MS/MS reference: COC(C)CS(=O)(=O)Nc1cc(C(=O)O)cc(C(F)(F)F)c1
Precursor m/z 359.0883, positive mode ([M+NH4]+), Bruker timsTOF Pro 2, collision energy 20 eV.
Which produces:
<5% at m/z 78.986 [CH3O2S+].
5-30% at m/z 137.027 [C4H9O3S+],206.043.
>30% at m/z 188.033 [C8H5F3NO+].
CCS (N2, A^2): 178.0
